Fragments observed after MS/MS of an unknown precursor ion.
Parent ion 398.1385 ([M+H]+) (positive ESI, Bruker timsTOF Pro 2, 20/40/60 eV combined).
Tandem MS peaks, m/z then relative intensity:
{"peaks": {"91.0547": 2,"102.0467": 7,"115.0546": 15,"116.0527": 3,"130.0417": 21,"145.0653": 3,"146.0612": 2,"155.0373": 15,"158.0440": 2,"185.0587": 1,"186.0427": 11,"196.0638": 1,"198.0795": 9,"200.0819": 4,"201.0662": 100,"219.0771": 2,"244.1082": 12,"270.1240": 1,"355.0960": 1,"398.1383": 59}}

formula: C20H20ClN5O2
groups: amide; methoxy; benzene ring; pyridine; piperazine; pyrazole; aryl chloride
smiles: COc1ccccc1-c1cc(C(=O)N2CCN(c3ncccc3Cl)CC2)[nH]n1
